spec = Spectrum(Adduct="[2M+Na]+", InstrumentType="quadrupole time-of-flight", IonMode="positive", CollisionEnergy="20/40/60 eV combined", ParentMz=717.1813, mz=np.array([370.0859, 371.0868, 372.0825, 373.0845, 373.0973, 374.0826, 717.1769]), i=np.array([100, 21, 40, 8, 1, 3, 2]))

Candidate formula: C15H22ClNO4S
In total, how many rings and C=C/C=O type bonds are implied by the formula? 5
